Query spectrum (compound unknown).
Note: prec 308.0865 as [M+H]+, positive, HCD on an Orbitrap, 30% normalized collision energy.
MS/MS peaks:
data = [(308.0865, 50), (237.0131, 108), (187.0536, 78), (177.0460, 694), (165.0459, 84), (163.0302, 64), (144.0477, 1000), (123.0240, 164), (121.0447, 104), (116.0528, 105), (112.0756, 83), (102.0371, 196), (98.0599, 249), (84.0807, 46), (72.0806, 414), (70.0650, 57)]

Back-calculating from [M+H]+, 308.0865 - 1.0073 yields a neutral mass of 307.0792 Da.
Even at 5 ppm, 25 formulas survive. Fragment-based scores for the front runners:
C6H16ClF2N7OS -0.5 ppm, 98%
C14H14FN3O2S +0.5 ppm, 100%
C15H18NO2PS -1.2 ppm, 86%
C12H19FNO3PS -4.9 ppm, 90%
Candidate C14H14FN3O2S preferred (+0.5 ppm, RDBE 9); candidates such as C6H16ClF2N7OS achieve the same coverage only with more heteroatom kinds.
Fragment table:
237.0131 C10H6FN2O2S+, loss of pyrrolidine (C4H9N)
144.0477 C6H10NOS+, loss of C8H5FN2O
102.0371 C4H8NS+, loss of C10H7FN2O2
98.0599 C5H8NO+, loss of C9H7FN2OS
72.0806 C4H10N+, loss of C10H5FN2O2S
Conclusion: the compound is O=C(CSc1nnc(-c2ccccc2F)o1)N1CCCC1, formula C14H14FN3O2S.
